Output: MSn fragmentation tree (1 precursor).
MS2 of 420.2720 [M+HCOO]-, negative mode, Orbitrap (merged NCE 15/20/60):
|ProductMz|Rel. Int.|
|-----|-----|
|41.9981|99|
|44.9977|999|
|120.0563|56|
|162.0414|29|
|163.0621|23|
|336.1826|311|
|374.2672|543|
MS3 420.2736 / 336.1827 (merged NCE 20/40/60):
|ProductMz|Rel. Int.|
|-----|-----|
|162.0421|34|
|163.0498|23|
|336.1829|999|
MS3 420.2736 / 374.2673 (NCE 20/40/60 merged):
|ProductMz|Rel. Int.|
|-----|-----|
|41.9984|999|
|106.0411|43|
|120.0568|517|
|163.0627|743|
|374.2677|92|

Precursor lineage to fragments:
C20H34N7O3-, minus CH2O2 gives C19H32N7O-
FORMULA	C19H33N7O
SMILES	CC(C)N1CCN(C2CCN(C(=O)NC3CCc4ncnn4C3)CC2)CC1
